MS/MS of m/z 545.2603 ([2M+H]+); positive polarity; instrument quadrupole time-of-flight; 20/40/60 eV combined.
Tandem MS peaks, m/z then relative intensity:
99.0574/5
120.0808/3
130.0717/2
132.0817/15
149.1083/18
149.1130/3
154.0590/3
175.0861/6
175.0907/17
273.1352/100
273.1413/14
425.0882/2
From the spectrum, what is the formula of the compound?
C14H16N4O2
Elucidated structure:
Cc1cc(NC(=O)N2CCCC2c2cccnc2)no1
